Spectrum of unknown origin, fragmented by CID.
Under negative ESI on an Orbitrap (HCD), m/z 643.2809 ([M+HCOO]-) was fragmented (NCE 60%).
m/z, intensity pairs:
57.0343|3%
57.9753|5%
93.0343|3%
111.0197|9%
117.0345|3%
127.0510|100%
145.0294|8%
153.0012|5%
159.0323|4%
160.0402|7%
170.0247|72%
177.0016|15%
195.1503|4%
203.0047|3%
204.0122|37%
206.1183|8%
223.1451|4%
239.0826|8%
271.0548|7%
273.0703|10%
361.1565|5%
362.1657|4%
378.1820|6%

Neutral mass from [M+HCOO]-: 643.2809 - 44.9982 = 598.2827 Da.
Filtering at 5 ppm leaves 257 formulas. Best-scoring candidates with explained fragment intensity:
C30H48FN2O3PS2 -0.2 ppm, 100%
C27H38F4N8OS +0.3 ppm, 100%
C31H42N4O6S +0.3 ppm, 99%
C37H40F2N2OS -0.4 ppm, 100%
C31H39F5N2O4 -0.5 ppm, 99%
C31H42N4O6S or C27H38F4N8OS? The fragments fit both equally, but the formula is C31H42N4O6S (+0.3 ppm, RDBE 13).
Fragment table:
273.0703 C14H13N2O2S-, loss of C18H30N2O6
271.0548 C14H11N2O2S-, loss of C18H32N2O6
223.1451 C12H19N2O2-, loss of C20H24N2O6S
206.1183 C12H16NO2-, loss of C20H27N3O6S
204.0122 C10H6NO2S-, loss of C22H37N3O6
195.1503 C11H19N2O-, loss of C21H24N2O7S
127.0510 C5H7N2O2-, loss of C27H36N2O6S
93.0343 C6H5O-, loss of C26H38N4O7S
57.0343 C3H5O-, loss of C29H38N4O7S
The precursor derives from cIAP1 ligand 1 (C31H42N4O6S), SMILES CC(C(=O)NC(C(=O)N1CCCC1c1nc(C(=O)c2cccc(O)c2)cs1)C1CCCCC1)N(C)C(=O)OC(C)(C)C.
